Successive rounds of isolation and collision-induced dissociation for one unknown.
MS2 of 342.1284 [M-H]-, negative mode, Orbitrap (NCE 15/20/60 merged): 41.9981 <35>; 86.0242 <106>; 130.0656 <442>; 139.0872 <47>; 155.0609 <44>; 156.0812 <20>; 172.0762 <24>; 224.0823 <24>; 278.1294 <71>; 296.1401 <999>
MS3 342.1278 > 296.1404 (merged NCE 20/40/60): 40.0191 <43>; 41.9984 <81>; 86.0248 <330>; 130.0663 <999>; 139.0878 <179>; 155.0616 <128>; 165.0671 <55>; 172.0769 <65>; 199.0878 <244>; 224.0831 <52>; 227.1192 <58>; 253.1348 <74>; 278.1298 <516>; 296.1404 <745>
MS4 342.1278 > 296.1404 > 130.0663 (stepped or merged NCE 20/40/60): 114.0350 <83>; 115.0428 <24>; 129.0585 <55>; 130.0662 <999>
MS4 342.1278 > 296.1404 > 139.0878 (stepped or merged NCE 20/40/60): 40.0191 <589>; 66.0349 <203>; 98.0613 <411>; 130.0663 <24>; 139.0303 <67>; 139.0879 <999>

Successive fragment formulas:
C18H20N3O2S- -(CH2S)-> C17H18N3O2- -(C8H10N2O2)-> C9H8N-
C18H20N3O2S- -(CH2S)-> C17H18N3O2- -(C10H7NO)-> C7H11N2O-
1. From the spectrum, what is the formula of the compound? C18H21N3O2S
2. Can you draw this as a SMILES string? Cc1cccc2cc(C(=O)N3CSCC3C(=O)NCC3CC3)[nH]c12
